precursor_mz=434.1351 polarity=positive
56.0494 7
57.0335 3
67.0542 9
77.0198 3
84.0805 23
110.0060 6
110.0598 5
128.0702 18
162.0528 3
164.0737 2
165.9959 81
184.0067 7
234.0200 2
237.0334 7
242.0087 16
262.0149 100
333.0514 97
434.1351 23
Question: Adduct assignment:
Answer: [M+H]+
Question: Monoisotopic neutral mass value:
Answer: 433.1283
Question: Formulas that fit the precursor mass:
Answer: C18H22F3N3O4S (-1.1 ppm), C16H25ClFN7S2 (-1.7 ppm), C10H24ClF4N7O3S (-1.8 ppm), C20H26ClF2NO3S (-2.7 ppm), C10H22Cl2F5N9 (-4.0 ppm); 110 CHNOPSFCl formulas within 5 ppm
Question: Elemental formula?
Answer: C18H22F3N3O4S
Question: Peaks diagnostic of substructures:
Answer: 84.0805 = tetrahydropyridinium (piperidine type)
Question: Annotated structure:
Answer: C1CC(O)CCN1C(=O)c1sc2c(c1C)c(=O)n(CC)c(=O)n2CCC(F)(F)F
Question: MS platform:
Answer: Orbitrap ID-X
Question: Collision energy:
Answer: NCE 20/30/60 merged
